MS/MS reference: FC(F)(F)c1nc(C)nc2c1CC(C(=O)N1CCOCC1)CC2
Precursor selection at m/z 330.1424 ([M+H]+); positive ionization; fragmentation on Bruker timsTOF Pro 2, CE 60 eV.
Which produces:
S >30%: 215.080 [C10H10F3N2+] 213.064 [C10H8F3N2+] 200.056 [C9H7F3N2+] 154.047 [C8H6F2N+] 195.073 [C10H9F2N2+] 127.036 174.053 [C8H7F3N+] | M 5-30%: 134.040 104.050 [C7H6N+] 146.084 [C9H10N2+] 145.077 [C9H9N2+] 118.065 [C8H8N+] 77.039 163.067 [C9H8FN2+] 143.061 [C9H7N2+] 79.054
